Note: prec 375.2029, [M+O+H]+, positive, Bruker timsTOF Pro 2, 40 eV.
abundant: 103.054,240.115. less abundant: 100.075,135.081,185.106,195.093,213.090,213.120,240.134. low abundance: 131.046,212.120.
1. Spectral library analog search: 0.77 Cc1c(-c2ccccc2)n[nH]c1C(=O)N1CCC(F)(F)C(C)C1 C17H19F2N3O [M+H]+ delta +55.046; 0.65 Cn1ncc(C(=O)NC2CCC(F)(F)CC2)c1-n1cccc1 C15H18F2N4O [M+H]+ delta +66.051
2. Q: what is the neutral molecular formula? C19H26N4O3
3. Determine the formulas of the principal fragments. 240.115 C14H14N3O+; 135.081 C9H11O+; 103.054 C8H7+; 100.075 C5H10NO+
4. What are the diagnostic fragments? 100.075 = methylene-morpholinium
5. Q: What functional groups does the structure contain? amide, methoxy, tertiary amine, benzene ring, morpholine, pyrazole
6. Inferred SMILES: COC(C)(C(=O)Nc1cnn(CCN2CCOCC2)c1)c1ccccc1
